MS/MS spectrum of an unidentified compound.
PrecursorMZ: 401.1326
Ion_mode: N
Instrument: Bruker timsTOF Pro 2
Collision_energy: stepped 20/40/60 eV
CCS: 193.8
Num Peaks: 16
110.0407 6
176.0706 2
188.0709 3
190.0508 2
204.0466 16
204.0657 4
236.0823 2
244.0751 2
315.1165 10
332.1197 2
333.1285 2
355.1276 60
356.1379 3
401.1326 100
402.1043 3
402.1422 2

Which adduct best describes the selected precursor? [M+HCOO]-. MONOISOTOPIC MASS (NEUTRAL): 356.1348. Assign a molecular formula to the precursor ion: C18H20F3N2O5-. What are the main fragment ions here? 355.1276 C17H18F3N2O3-, 204.0466 C11H7FNO2-, 110.0407 C6H5FN-. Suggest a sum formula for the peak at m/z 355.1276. C17H18F3N2O3-. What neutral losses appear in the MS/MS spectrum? CH2O2 (formic acid from the adduct) to 355.1276. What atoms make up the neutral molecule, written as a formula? C17H19F3N2O3. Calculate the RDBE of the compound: 8. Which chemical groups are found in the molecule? amide; lactam; alcohol; benzene ring; piperidine; aryl fluoride. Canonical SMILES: O=C(C1CC(=O)N(c2ccccc2F)C1)N1CCC(O)(C(F)F)CC1.
